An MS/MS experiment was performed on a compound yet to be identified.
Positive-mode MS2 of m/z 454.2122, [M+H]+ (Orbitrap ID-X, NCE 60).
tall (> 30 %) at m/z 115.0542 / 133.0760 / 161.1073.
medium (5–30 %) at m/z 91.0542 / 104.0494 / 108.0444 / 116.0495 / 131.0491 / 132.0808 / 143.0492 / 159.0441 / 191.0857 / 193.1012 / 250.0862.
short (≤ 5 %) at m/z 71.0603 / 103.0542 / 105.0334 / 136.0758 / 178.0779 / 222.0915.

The [M+H]+ assignment implies a neutral mass of 454.2122 - 1.0073 = 453.2049 Da.
Note: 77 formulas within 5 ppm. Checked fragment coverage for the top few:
C18H25F2N9O3 +0.2 ppm, 99%
C28H27N3O3 -0.7 ppm, 100%
C22H28N7O2P +1.6 ppm, 100%
Equal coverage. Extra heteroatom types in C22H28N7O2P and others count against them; C28H27N3O3 stands (-0.7 ppm, RDBE 17).
Taking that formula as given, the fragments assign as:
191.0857 C15H11+, loss of C13H17N3O3
161.1073 C10H13N2+, loss of C18H15NO3
159.0441 C10H7O2+, loss of C18H21N3O
143.0492 C10H7O+, loss of C18H21N3O2
133.0760 C8H9N2+, loss of C20H19NO3
131.0491 C9H7O+, loss of C19H21N3O2
116.0495 C8H6N+, loss of C20H22N2O3
115.0542 C9H7+, loss of C19H21N3O3
104.0494 C7H6N+, loss of C21H22N2O3
Result: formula C28H27N3O3, SMILES CCOc1ccc(N2C(=O)C3C(c4ccccc4)N4CCCN4C3(c3ccccc3)C2=O)cc1
